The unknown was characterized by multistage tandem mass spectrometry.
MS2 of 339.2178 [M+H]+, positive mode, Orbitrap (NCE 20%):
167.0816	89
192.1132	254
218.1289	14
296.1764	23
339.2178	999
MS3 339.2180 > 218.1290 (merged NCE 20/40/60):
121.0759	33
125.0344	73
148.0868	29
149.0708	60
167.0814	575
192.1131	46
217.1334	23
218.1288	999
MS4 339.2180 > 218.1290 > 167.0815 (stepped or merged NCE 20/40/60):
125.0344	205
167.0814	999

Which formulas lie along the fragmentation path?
C20H27N4O+ -(C8H11N)-> C12H16N3O+
Give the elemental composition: C20H26N4O. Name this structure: 1-(2,3-DIMETHYLPHENYL)-4-{5H,6H,7H,8H-IMIDAZO[1,2-A]PYRIDINE-2-CARBONYL}PIPERAZINE. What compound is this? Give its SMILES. Cc1cccc(N2CCN(C(=O)c3cn4c(n3)CCCC4)CC2)c1C.
